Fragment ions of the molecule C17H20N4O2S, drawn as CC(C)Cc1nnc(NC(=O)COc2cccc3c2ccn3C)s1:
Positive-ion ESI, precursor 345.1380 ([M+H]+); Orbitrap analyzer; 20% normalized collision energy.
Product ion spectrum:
Peak m/z, rel_int, Annotation
146.0598, 0.020, C9H8NO+
147.0677, 0.046, C9H9NO+
148.0755, 0.079, C9H10NO+
158.0745, 1.000, C6H12N3S+
160.0756, 0.257, C10H10NO+
170.0746, 0.039, C7H12N3S+
188.0705, 0.415, C11H10NO2+
198.0694, 0.151, C8H12N3OS+
199.0771, 0.051, C8H13N3OS+
345.1376, 0.663, C17H21N4O2S+
